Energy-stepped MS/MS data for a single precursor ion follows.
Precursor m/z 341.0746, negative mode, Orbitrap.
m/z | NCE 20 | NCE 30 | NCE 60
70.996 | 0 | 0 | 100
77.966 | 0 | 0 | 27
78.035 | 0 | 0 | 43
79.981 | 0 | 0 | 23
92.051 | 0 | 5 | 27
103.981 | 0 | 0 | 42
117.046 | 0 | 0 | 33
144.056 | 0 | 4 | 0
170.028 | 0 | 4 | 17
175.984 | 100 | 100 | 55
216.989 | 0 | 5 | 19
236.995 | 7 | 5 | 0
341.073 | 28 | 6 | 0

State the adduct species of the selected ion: [M-H]-
What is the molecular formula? C13H18N4O3S2
Propose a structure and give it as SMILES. Cc1cc(S(N)(=O)=O)sc1C(=O)NCCCn1ccnc1C
